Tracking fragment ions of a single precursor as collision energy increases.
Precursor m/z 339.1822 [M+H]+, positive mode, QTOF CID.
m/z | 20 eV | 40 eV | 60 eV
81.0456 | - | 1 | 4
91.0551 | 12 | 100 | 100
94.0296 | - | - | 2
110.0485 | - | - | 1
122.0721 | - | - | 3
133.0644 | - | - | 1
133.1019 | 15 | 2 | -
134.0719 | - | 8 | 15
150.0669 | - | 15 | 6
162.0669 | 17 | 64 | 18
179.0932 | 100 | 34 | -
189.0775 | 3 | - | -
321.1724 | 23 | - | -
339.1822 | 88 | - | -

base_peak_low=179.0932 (C8H11N4O+); base_peak_high=91.0551 (C7H7+)
Q: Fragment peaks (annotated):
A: 321.1724 C19H21N4O+, 179.0932 C8H11N4O+, 162.0669 C8H8N3O+, 150.0669 C7H8N3O+, 134.0719 C7H8N3+, 133.1019 C10H13+, 91.0551 C7H7+
Q: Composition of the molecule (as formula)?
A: C19H22N4O2
Q: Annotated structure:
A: CCCC(C(=O)NCCc1nnc(-c2ccco2)[nH]1)c1ccccc1
